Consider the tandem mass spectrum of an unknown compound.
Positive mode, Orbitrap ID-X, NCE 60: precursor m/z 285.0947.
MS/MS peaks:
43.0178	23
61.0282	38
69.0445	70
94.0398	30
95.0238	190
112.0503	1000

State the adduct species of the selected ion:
[M+H]+
neutral_monoisotopic_mass:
284.0869
Give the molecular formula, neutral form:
C9H12N6O5
Anyone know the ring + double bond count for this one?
7
Which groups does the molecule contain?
alcohol, aniline nitrogen, pyrimidine
Molecular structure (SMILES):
c1(N)ccn(C2OC(CO)(N=[N+]=[N-])C(O)C2O)c(=O)n1
Name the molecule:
4'-Azidocytidine
